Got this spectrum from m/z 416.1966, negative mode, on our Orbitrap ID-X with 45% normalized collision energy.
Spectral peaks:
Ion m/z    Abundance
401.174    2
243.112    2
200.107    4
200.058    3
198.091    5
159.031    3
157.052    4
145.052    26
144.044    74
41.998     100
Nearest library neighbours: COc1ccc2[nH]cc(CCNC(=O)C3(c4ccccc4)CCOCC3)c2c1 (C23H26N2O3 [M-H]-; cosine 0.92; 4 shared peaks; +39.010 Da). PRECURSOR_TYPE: [M-H]-. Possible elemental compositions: C21H31F3NO2P (-1.4 ppm), C23H26F3N3O (+2.6 ppm), C17H37ClFN3OS2 (-2.8 ppm), C25H27N3O3 (-3.3 ppm), C19H32ClF4NO2 (-4.5 ppm); 50 CHNOPSFCl formulas within 5 ppm. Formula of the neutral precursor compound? C25H27N3O3. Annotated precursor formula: C25H26N3O3-. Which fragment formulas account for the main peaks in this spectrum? 145.052 C9H7NO-; 144.044 C9H6NO-; 41.998 CNO-. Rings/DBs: 14. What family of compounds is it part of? Isoquinolones and derivatives. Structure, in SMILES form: COc1ccc2[nH]cc(CCNC(=O)c3cn(CC(C)C)c(=O)c4ccccc34)c2c1.
